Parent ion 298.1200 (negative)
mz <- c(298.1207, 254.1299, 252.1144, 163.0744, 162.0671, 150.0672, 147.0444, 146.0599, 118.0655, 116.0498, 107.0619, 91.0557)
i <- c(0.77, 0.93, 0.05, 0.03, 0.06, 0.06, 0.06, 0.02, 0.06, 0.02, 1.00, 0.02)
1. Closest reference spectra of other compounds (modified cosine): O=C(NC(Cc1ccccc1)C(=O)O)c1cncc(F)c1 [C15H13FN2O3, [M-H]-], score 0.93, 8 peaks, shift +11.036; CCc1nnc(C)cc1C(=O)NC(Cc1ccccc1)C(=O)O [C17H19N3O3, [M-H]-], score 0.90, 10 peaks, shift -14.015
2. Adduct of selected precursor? [M-H]-
3. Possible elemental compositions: C16H17N3O3 (+1.0 ppm), C9H23ClN5O2P (-1.7 ppm), C14H22NO4P (-4.6 ppm), C15H22ClNO3 (-5.2 ppm), C14H14FN7 (-7.3 ppm); 32 CHNOPSFCl formulas within 10 ppm
4. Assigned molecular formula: C16H17N3O3
5. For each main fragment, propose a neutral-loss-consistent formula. 254.1299 C15H16N3O-; 162.0671 C8H8N3O-; 107.0619 C6H7N2-
6. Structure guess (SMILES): Cc1ncc(C(=O)NC(Cc2ccccc2)C(=O)O)c(C)n1
7. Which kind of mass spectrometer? Bruker timsTOF Pro 2
8. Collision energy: 20/40/60 eV combined
9. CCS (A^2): 172.9
